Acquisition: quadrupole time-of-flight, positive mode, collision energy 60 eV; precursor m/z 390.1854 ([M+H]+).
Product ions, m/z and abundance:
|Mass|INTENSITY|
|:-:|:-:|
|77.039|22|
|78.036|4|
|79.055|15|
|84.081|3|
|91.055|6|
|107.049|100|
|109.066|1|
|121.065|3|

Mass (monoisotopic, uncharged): 389.1773
Which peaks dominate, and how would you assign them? 107.049 C7H7O+; 79.055 C6H7+; 77.039 C6H5+
Interpret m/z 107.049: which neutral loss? C13H21N3O2S
Any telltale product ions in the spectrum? 91.055 = benzyl/tropylium; 84.081 = tetrahydropyridinium (piperidine type); 77.039 = phenyl
Deduce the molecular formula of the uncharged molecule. C20H27N3O3S
Note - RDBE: 9
Inferred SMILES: CC(C)Oc1ccccc1CNc1ncccc1S(=O)(=O)N1CCCCC1
